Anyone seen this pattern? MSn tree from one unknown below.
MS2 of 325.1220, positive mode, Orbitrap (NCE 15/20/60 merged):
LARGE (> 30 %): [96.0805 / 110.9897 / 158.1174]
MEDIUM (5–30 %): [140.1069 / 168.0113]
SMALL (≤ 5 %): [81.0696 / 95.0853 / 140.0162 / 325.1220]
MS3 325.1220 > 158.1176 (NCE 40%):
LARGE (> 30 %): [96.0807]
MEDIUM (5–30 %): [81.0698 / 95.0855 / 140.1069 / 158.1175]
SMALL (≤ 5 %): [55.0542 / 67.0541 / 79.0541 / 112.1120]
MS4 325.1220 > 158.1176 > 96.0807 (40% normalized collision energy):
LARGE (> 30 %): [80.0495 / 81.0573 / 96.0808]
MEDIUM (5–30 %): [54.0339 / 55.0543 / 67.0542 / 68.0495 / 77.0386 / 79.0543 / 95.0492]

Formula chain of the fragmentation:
C15H21N2O4S+ -(C7H5NO2S)-> C8H16NO2+ -(C2H6O2)-> C6H10N+
adduct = [M+H]+
formula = C15H20N2O4S
smiles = O=C(O)CCC1CCCN(C(=O)CNC(=O)c2cccs2)C1
